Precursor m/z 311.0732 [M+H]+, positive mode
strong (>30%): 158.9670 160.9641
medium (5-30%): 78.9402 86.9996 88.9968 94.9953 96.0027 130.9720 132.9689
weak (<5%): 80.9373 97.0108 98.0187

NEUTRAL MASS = 310.0655
FORMULA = C13H15ClN4OS
FRAGMENTS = 158.9670 C6H4ClOS+, 130.9720 C5H4ClS+, 98.0187 C5H6S+, 97.0108 C5H5S+, 96.0027 C5H4S+, 94.9953 C5H3S+
NAME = 3-chloro-4-methyl-N-{3-[(1H-1,2,3-triazol-1-yl)methyl]cyclobutyl}thiophene-2-carboxamide
SMILES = Cc1csc(C(=O)NC2CC(Cn3ccnn3)C2)c1Cl
INSTRUMENT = Bruker timsTOF Pro 2
COLLISION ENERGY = 60 eV
CCS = 170.8
